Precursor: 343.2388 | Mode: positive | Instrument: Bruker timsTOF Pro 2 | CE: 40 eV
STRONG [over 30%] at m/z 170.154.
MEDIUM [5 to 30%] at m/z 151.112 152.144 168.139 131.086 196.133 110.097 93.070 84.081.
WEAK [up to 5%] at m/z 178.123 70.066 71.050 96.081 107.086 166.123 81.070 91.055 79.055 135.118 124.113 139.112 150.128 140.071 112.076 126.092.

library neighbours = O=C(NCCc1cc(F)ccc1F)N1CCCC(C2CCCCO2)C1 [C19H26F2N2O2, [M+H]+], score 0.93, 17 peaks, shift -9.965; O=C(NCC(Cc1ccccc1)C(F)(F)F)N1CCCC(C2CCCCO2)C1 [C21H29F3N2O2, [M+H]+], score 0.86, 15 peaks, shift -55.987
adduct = [M+H]+
formula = C21H30N2O2
smiles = O=C(NCC1CCc2ccccc21)N1CCCC(C2CCCCO2)C1
